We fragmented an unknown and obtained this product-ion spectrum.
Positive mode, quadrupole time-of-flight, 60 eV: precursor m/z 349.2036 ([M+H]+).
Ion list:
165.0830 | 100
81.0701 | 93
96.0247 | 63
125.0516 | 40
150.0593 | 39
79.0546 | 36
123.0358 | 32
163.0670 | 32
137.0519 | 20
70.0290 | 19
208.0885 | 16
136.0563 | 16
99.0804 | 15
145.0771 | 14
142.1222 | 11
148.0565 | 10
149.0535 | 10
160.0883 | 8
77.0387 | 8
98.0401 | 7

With [M+H]+ as the ion type, we get M = 349.2036 - 1.0073 = 348.1963.
Tolerance 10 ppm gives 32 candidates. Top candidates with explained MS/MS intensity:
C18H25FN4O2 +0.5 ppm, 98%
C11H22F2N10O +4.9 ppm, 88%
C13H28N6O3S +5.6 ppm, 91%
C16H24F4N4 +7.5 ppm, 81%
C14H21FN10 +8.2 ppm, 92%
C18H25FN4O2 was retained as the molecular formula: +0.5 ppm, RDBE 8, best fragment agreement.
Fragment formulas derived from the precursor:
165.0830 C9H10FN2+, loss of C9H16N2O2
150.0593 C8H7FN2+, loss of C10H19N2O2
125.0516 C6H6FN2+, loss of C12H20N2O2
96.0247 C5H3FN+, loss of C13H23N3O2
81.0701 C6H9+, loss of C12H17FN4O2
Here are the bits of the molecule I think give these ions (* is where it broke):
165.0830 *C1CCN(c2ncccc2F)C1
150.0593 *CCN(C*)c1ncccc1F
96.0247 *c1ncccc1F
81.0701 *CC1(*)CCCC1
The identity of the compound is O=C(NC1CCN(c2ncccc2F)C1)N1CCOC2(CCCC2)C1, formula C18H25FN4O2.
